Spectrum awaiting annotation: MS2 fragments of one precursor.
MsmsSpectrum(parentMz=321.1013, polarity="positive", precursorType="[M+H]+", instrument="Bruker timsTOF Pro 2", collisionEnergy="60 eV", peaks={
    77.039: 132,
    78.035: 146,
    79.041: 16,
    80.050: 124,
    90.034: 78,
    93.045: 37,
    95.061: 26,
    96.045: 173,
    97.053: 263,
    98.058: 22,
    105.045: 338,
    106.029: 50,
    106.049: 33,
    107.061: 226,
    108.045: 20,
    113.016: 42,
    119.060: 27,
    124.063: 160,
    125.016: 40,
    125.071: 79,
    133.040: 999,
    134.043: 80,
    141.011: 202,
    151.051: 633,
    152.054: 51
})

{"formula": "C16H17ClN2O3", "smiles": "CCOc1c(Cl)cccc1CC(=O)Nc1c[nH]c(=O)c(C)c1"}
